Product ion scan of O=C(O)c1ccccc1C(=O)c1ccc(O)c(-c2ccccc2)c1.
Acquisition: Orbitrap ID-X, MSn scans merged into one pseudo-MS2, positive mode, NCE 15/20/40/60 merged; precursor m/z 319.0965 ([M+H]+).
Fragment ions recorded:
30-100%:
301.0860 [C20H13O3+], 171.0804 [C12H11O+], 152.0619 [C12H8+], 149.0232 [C8H5O3+], 65.0385 [C5H5+]
5-30%:
283.0754 [C20H11O2+], 273.0910 [C19H13O2+], 255.0803 [C19H11O+], 226.0778 [C18H10+], 153.0697 [C12H9+], 150.0463 [C12H6+], 121.0282 [C7H5O2+]
